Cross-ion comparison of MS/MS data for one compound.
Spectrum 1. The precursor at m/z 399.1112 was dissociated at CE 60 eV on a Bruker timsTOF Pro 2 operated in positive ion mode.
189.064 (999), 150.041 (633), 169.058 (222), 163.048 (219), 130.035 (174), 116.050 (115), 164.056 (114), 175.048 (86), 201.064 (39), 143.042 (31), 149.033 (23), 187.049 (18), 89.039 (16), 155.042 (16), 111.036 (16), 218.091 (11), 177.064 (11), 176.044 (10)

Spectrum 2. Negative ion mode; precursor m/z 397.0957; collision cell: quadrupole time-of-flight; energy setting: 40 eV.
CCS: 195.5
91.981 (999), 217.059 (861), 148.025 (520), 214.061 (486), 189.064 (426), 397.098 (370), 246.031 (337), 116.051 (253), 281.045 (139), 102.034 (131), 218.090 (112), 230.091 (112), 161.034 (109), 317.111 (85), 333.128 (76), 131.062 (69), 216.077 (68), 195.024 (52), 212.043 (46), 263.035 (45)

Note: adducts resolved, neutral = 398.1039 from 399.1112 as [M+H]+, 398.1030 from 397.0957 as [M-H]-.
1. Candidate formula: C17H17F3N4O2S
2. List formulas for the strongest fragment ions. from the [M+H]+ precursor, 201.064 C9H8F3N2+; 189.064 C8H8F3N2+; 175.048 C7H6F3N2+; 163.048 C6H6F3N2+; 143.042 C6H5F2N2+
3. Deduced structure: N#Cc1cccc(CS(=O)(=O)NCC2CCc3nc(C(F)(F)F)cn3C2)c1
